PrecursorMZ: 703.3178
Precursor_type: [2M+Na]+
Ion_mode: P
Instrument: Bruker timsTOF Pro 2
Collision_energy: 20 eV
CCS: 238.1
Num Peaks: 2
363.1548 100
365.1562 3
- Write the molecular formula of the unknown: C17H20N6O2
- Peak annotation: 363.1548 C17H20N6NaO2+
